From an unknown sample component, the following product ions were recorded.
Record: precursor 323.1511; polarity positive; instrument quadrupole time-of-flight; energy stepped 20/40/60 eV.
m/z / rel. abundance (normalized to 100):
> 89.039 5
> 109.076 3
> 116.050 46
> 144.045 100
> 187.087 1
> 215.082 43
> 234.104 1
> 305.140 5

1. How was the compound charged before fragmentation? [M+H]+
2. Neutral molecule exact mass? 322.1430
3. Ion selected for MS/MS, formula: C18H19N4O2+
4. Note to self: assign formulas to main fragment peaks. 215.082 C12H11N2O2+; 144.045 C9H6NO+; 116.050 C8H6N+
5. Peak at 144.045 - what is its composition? C9H6NO+
6. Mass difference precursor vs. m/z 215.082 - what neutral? C6H8N2
7. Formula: C18H18N4O2
8. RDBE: 12
9. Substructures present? amide, benzene ring, pyridine, indole
10. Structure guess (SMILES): Cc1cccc(NC(=O)CN(C)C(=O)c2ccc3cc[nH]c3c2)n1
